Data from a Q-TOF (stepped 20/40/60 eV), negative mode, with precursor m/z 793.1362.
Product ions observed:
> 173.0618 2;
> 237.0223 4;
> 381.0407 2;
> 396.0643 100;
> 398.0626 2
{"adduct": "[2M-H]-", "formula": "C17H14F3N3O3S", "smiles": "COc1ccc(-c2nc(S(=O)(=O)Cc3ccc(C(F)(F)F)cc3)n[nH]2)cc1"}
